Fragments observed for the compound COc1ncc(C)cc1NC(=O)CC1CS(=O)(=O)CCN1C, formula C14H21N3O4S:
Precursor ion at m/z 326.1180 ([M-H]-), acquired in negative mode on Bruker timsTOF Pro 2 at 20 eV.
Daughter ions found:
(119.0166,180) "C4H7O2S-", (131.0166,75) "C5H7O2S-", (137.0702,28) "C7H9N2O-", (162.0595,1000) "C6H12NO2S-", (326.1207,93) "C14H20N3O4S-"
